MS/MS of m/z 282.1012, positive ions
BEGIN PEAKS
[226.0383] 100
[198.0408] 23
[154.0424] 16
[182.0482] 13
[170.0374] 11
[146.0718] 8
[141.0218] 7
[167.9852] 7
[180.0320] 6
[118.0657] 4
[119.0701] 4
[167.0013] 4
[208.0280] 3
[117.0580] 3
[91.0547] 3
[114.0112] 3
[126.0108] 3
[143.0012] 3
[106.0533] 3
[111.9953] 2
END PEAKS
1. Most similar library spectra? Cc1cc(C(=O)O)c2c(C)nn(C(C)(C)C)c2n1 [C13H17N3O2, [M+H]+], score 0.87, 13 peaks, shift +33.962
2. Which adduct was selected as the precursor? [M+H]+
3. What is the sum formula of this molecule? C13H16ClN3O2
4. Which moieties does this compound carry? carboxylic acid; pyridine; pyrazole; aryl chloride
5. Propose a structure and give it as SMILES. CCCCn1nc(C)c2c(C(=O)O)c(Cl)c(C)nc21
6. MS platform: Bruker timsTOF Pro 2
7. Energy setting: 40 eV
8. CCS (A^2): 164.5
